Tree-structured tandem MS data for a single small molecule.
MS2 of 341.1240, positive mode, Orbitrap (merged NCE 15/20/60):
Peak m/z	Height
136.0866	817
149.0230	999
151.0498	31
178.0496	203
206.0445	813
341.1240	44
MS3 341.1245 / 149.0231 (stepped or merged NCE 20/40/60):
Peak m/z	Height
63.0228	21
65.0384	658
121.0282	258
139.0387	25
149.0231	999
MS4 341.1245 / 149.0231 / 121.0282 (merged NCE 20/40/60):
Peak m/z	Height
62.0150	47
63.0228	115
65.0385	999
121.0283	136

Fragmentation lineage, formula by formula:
C17H17N4O4+, minus C9H12N4O gives C8H5O3+, minus CO gives C7H5O2+
ADDUCT: [M+H]+
FORMULA: C17H16N4O4
SMILES: CCn1cccc1-c1noc(CNC(=O)c2ccc3c(c2)OCO3)n1
